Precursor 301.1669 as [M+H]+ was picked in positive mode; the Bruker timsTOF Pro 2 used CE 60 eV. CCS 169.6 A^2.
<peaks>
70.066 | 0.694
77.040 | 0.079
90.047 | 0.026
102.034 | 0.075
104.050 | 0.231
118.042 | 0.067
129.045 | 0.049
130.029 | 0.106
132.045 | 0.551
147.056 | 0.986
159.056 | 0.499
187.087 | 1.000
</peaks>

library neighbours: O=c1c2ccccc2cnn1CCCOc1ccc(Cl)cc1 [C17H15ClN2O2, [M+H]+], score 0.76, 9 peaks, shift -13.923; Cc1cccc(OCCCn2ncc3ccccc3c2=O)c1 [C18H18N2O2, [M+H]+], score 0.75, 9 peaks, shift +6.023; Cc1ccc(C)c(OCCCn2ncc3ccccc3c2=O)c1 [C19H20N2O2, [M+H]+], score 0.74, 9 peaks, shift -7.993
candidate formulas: C14H25N2O3P (-2.2 ppm), C16H20N4O2 (+3.3 ppm), C16H28OS2 (+4.9 ppm), C12H26ClFN2O3 (-6.6 ppm), C13H26F2O3S (+8.5 ppm); 24 CHNOPSFCl formulas within 10 ppm
formula: C16H20N4O2
smiles: CC(Cn1ncc2ccccc2c1=O)NC(=O)C1CCCN1
